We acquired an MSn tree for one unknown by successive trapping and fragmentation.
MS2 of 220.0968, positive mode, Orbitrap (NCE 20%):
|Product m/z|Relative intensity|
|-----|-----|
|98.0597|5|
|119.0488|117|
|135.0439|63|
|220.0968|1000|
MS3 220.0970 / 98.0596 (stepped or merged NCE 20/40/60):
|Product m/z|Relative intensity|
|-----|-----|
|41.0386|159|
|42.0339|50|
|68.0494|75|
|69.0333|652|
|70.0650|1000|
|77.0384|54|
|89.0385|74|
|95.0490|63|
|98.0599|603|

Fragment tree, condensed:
C12H14NO3+, minus C7H6O2 gives C5H8NO+
Precursor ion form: [M+H]+
Suggest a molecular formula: C12H13NO3
Elucidated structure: O=C(O)c1cccc(CN2CCCC2=O)c1
